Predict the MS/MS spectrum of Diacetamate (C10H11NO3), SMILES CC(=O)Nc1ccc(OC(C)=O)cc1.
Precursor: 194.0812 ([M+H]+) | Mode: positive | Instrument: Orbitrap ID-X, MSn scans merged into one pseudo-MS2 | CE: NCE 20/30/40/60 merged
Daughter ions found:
peak,Ion m/z,relative abundance
1,152.0706,100
2,110.0600,79
3,65.0385,45
4,43.0179,16
5,111.0441,14
6,194.0813,12
7,93.0335,11
8,92.0495,8
